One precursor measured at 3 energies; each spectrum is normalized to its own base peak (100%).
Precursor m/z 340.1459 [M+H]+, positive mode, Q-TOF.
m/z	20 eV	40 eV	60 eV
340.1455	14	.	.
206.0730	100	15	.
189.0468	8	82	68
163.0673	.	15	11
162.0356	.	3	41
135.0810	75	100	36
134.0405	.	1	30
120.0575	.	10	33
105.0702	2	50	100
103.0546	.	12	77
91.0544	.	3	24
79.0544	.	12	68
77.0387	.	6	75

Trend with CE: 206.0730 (C10H9FN3O+) dominant early, 105.0702 (C8H9+) dominant late.
fragments: 206.0730 C10H9FN3O+, 189.0468 C10H6FN2O+, 163.0673 C9H8FN2+, 105.0702 C8H9+, 103.0546 C8H7+, 91.0544 C7H7+, 79.0544 C6H7+, 77.0387 C6H5+
formula: C19H18FN3O2
smiles: c1ccc(OC)cc1C(C)NC(=O)c1c[nH]nc1-c1ccccc1F
name: 3-(2-fluorophenyl)-N-[1-(3-methoxyphenyl)ethyl]-1H-pyrazole-4-carboxamide
